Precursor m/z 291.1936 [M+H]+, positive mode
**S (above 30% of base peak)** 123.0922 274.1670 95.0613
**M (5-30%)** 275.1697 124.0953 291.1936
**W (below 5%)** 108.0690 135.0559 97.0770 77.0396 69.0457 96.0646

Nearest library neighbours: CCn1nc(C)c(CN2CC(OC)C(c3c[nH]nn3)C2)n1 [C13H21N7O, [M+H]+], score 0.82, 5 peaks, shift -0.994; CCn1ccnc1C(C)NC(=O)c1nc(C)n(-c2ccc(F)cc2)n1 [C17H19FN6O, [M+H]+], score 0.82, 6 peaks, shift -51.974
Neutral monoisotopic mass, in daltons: 290.1855
Possible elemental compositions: C14H22N6O (+2.8 ppm), C19H24F2 (+5.9 ppm), C9H22F4N6 (+7.3 ppm), C11H26N6OS (-8.8 ppm), C16H31ClS (+9.7 ppm); 13 CHNOPSFCl formulas within 10 ppm
What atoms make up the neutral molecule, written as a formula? C14H22N6O
Which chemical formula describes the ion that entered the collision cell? C14H23N6O+
Which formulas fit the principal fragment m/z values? 274.1670 C14H20N5O+; 123.0922 C7H11N2+; 95.0613 C5H7N2+
SMILES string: CCn1ccnc1C(C)NC(=O)c1cc(C(C)(C)N)n[nH]1
Which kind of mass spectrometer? Bruker timsTOF Pro 2
CE: 20/40/60 eV combined
Collision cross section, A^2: 176.4
